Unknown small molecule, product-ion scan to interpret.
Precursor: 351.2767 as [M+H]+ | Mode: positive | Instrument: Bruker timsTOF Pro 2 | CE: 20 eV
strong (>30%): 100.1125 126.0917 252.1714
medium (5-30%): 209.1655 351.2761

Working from [M+H]+: M = 351.2767 - 1.0073 = 350.2694 Da.
Candidates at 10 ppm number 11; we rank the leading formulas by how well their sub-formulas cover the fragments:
C19H34N4O2 +3.6 ppm, 100%
C12H34N10S +1.6 ppm, 96%
C12H31FN10O +8.0 ppm, 96%
Since C19H34N4O2 explains more fragment intensity than any rival, it was chosen (+3.6 ppm, RDBE 5).
Annotated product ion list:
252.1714 C13H22N3O2+, loss of C6H13N
209.1655 C12H21N2O+, loss of C7H14N2O
126.0917 C7H12NO+, loss of C12H23N3O
100.1125 C6H14N+, loss of C13H21N3O2
Output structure CC1CCN(C(=O)NCC(NC(=O)N2CCC(C)CC2)C2CC2)CC1, formula C19H34N4O2.
